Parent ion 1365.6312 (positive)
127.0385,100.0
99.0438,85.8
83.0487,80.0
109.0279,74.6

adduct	[M+H]+
formula	C64H100O31
precursor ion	C64H101O31+
rdbe	15
class	Lipids and lipid-like molecules > Prenol lipids
np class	Terpenoids; Triterpenoids
smiles	CC1OC2OC3C(OCC(O)C3O)OC(=O)C34CCC(C)(C)CC3C3=CCC5C6(C)CC(O)C(OC7OC(CO)C(O)C(O)C7OC7OC(COC(=O)CC(C)(O)CC(=O)OC1C(OC1OCC(O)C(O)C1O)C2O)C(O)C(O)C7O)C(C)(CO)C6CCC5(C)C3(C)CC4O
name	Tubeimoside III
instrument	Orbitrap ID-X
collision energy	60% (normalized)
